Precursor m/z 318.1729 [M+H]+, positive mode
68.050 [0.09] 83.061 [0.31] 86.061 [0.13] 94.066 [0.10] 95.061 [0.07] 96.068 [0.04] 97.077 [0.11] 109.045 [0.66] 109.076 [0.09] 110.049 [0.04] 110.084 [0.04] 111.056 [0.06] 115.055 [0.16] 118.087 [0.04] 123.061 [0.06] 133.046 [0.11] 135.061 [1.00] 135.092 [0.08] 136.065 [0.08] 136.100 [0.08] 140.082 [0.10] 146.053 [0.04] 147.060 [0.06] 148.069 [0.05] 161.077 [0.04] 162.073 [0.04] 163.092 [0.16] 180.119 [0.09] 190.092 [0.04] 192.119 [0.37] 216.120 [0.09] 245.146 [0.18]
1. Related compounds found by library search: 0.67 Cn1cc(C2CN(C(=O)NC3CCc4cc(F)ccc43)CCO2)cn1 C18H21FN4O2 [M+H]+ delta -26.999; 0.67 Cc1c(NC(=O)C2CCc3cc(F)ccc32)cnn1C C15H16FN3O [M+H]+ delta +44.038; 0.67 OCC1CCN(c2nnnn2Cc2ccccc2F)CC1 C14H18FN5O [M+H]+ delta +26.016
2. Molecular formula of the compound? C16H20FN5O
3. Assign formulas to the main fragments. 192.119 C12H15FN+; 163.092 C11H12F+; 135.061 C9H8F+; 115.055 C9H7+; 109.045 C7H6F+
4. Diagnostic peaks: 109.045 = fluorobenzyl
5. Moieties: amide; tertiary amine; benzene ring; piperidine; aryl fluoride
6. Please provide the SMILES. NC(=O)Cn1cc(CN2CCCCC2c2ccc(F)cc2)nn1
7. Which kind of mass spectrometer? Bruker timsTOF Pro 2
8. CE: 40 eV
9. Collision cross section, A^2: 174.3
